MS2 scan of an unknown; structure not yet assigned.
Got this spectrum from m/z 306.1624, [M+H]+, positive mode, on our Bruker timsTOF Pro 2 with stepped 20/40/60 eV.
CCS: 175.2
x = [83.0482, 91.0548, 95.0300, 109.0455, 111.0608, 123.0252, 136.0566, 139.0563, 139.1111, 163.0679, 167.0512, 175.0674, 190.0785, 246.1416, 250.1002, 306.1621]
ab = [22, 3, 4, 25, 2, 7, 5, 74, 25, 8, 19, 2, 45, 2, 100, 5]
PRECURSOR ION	C16H21FN3O2+
FRAGMENTS	250.1002 C12H13FN3O2+, 190.0785 C10H9FN3+, 139.0563 C8H8FO+
DIAGNOSTIC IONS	109.0455 = fluorobenzyl, 91.0548 = benzyl/tropylium
FORMULA	C16H20FN3O2
RDBE	8
GROUPS	ester, methoxy, benzene ring, pyrazole, aryl fluoride
SMILES	COC(=O)C(Nc1cnn(C(C)(C)C)c1)c1ccc(F)cc1
